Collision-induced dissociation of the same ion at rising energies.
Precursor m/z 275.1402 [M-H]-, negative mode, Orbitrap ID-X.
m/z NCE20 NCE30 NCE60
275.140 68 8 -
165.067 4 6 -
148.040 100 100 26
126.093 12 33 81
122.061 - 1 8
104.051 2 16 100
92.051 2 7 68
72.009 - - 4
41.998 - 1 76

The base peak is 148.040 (C8H6NO2-) when the collision energy is low and 104.051 (C7H6N-) when it is high.
- What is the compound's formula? C15H20N2O3
- Connectivity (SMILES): O=C(NC(Cc1ccccn1)C(=O)O)C1CCCCC1
